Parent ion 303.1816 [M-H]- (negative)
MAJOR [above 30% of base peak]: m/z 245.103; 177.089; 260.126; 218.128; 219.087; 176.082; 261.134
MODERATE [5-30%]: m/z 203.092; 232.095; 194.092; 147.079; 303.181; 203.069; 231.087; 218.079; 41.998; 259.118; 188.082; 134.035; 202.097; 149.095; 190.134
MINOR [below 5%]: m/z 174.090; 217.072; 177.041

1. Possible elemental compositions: C15H28O6 (+0.9 ppm), C9H21FN10O (+1.6 ppm), C16H24N4O2 (-3.5 ppm); 7 CHNOPSFCl formulas within 5 ppm
2. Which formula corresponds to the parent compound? C16H24N4O2
3. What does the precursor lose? C3H6 (propene) to 261.134
4. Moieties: imidazole, pyrimidine
5. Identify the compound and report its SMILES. CCCn1c(=O)c2[nH]c(C3CCCC3)nc2n(CCC)c1=O
6. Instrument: Orbitrap ID-X
7. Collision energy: NCE 60
